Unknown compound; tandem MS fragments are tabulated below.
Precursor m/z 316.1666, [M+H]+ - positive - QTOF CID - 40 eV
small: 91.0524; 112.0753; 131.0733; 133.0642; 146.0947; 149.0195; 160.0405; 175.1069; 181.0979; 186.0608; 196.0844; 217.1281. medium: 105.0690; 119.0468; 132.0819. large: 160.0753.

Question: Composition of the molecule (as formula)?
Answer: C17H21N3O3
Question: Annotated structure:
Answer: CC1CN(C(=O)CN2CCc3ccccc3C2=O)CC1C(N)=O
Question: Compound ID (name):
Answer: (3S,4S)-4-methyl-1-[2-(1-oxo-1,2,3,4-tetrahydroisoquinolin-2-yl)acetyl]pyrrolidine-3-carboxamide
